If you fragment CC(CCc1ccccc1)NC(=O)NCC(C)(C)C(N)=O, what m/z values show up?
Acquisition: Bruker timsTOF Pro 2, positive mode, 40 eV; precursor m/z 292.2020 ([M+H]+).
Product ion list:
{72.0806, 277} <C4H10N+>
{91.0543, 237} <C7H7+>
{98.0599, 100} <C5H8NO+>
{100.0758, 1000} <C5H10NO+>
{117.1024, 80} <C5H13N2O+>
{143.0820, 23} <C6H11N2O2+>
Collision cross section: 167.6
